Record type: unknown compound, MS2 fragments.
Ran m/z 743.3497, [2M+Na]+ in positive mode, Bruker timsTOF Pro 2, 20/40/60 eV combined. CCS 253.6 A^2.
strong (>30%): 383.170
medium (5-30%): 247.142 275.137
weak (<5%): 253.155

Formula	C18H24N4O4
Smiles	CCCNC(=O)C1CCCN(C(=O)CCc2nc(-c3ccoc3)no2)C1
